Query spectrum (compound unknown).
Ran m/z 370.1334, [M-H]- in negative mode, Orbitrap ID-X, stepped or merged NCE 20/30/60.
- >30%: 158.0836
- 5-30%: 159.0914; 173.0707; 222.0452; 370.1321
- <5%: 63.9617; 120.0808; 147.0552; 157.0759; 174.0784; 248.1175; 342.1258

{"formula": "C18H21N5O2S", "smiles": "Cc1cccc(C)c1NS(=O)(=O)c1c(C)cc(C)c(-n2cnnn2)c1C"}
